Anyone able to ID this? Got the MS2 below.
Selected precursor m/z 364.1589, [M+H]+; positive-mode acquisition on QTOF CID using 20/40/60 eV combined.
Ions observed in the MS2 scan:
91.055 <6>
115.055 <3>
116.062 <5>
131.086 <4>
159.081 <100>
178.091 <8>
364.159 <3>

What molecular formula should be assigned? C19H25NO4S
Q: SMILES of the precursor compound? CCCN(C(=O)Cc1coc2c(C)c(C)ccc12)C1CCS(=O)(=O)C1
Name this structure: 2-(6,7-dimethyl-1-benzofuran-3-yl)-N-(1,1-dioxo-1lambda6-thiolan-3-yl)-N-propylacetamide
